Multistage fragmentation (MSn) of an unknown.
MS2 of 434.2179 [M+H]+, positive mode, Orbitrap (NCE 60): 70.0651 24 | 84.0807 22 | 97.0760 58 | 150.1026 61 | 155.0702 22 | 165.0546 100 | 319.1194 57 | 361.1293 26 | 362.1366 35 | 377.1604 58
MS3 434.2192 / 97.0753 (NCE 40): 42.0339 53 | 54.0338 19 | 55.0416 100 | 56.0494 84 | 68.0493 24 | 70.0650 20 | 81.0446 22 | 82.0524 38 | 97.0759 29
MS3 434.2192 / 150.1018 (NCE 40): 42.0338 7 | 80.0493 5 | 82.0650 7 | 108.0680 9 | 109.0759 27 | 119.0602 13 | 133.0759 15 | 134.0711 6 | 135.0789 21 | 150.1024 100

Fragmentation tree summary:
C24H28N5O3+, minus C19H19N3O3 gives C5H9N2+
C24H28N5O3+, minus C16H16N2O3 gives C8H12N3+
1. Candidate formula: C24H27N5O3
2. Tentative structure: COc1cc(OC)cc(C(=O)Nc2ccc(-c3ccc(N4CCN(C)CC4)nn3)cc2)c1
